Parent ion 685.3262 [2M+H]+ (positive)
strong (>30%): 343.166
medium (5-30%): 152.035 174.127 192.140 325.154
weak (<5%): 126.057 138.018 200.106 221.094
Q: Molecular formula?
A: C19H22N2O4
Q: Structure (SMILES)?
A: COc1cc(=O)[nH]cc1C(=O)N1CCCC(CO)(c2ccccc2)C1
Q: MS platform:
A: Bruker timsTOF Pro 2
Q: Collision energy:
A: stepped 20/40/60 eV
Q: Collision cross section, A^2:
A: 258.5
